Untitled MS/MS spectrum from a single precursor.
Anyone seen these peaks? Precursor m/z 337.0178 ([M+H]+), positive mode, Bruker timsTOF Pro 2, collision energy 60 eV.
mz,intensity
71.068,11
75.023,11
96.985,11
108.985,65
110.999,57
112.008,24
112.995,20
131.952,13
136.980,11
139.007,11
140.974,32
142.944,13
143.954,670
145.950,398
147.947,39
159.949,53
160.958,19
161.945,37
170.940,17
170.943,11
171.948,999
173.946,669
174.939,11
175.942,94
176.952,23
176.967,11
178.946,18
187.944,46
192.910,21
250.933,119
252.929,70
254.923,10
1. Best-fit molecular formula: C12H14Cl2N2O3S
2. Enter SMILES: CS(=O)(=O)c1cc(C(=O)N2CCC(N)C2)c(Cl)cc1Cl
3. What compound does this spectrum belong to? (3R)-1-(2,4-dichloro-5-methanesulfonylbenzoyl)pyrrolidin-3-amine
